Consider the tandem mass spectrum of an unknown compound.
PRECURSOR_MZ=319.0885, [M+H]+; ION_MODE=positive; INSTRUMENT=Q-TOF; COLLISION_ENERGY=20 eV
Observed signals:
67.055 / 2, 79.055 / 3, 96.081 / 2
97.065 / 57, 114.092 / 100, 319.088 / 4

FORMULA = C13H19ClN2O3S
SMILES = c1(Cl)ccc(C)cc1S(=O)(=O)NC1(CN)CCOCC1
